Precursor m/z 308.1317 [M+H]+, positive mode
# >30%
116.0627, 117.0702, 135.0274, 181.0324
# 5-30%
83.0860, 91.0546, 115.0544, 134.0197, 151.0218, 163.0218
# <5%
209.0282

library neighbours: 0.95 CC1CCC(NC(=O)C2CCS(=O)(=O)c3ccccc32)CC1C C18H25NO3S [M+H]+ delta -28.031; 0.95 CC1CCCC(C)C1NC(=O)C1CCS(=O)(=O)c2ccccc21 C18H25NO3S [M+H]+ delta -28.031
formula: C16H21NO3S
smiles: CC1(NC(=O)C2CCS(=O)(=O)c3ccccc32)CCCC1
instrument: Bruker timsTOF Pro 2
collision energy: 40 eV
ccs: 169.3
